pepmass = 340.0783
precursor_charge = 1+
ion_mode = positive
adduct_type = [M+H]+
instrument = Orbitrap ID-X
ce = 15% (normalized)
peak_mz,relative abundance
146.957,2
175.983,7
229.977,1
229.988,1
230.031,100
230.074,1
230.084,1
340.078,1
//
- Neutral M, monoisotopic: 339.0711
- Formulas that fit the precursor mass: C14H17N3O3S2 (-0.3 ppm), C12H19FNO5PS (+1.4 ppm), C9H12F3N7O2S (-4.4 ppm), C8H15Cl2N9O2 (-4.6 ppm); 47 CHNOPSFCl formulas within 5 ppm
- Deduce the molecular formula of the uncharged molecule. C14H17N3O3S2
- Major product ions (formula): 230.031 C9H12NO2S2+; 175.983 C5H6NO2S2+
- Proposed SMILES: Cc1ccc(OC2CCCN(S(=O)(=O)c3cccs3)C2)nn1
